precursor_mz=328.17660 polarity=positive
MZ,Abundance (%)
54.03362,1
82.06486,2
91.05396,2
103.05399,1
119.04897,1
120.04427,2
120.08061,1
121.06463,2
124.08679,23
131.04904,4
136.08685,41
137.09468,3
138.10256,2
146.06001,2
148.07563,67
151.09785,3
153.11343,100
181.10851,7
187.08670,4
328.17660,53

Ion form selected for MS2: [M+H]+
Mass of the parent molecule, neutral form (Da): 327.1695
Formula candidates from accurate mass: C17H21N5O2 (-0.6 ppm), C14H25ClF3N3 (+1.3 ppm), C12H21F4N5O (+3.4 ppm), C11H27Cl2N7 (-3.6 ppm), C14H27F2NO3S (+4.1 ppm); 14 CHNOPSFCl formulas within 5 ppm
What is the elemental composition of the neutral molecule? C17H21N5O2
Which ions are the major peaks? 187.08670 C11H11N2O+, 181.10851 C8H13N4O+, 153.11343 C7H13N4+, 151.09785 C7H11N4+, 148.07563 C9H10NO+, 136.08685 C7H10N3+, 131.04904 C9H7O+, 124.08679 C6H10N3+
Ring/double-bond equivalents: 10
Structural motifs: amide, secondary amine, benzene ring
Putative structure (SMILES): C(NC(=O)C1NCCOc2ccccc21)c1nnc2n1CCCC2
MS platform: Orbitrap ID-X
CE: merged NCE 20/30/60
